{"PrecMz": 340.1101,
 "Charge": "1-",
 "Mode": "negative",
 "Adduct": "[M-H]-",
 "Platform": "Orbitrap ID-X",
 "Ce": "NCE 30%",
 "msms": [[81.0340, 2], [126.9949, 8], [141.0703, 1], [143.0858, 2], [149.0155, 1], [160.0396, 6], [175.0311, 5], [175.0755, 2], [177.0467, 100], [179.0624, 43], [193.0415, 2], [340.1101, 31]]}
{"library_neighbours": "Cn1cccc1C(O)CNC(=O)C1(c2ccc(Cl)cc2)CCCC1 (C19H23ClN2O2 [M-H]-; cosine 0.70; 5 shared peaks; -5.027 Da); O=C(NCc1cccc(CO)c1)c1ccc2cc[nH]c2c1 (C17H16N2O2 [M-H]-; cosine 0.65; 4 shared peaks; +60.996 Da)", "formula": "C20H20ClNO2", "fragments": "179.0624 C11H12Cl-; 177.0467 C11H10Cl-; 175.0311 C11H8Cl-; 160.0396 C9H6NO2-", "smiles": "CC(=O)c1cccc(NC(=O)C2(c3ccc(Cl)cc3)CCCC2)c1", "name": "N-(3-acetylphenyl)-1-(4-chlorophenyl)cyclopentanecarboxamide"}
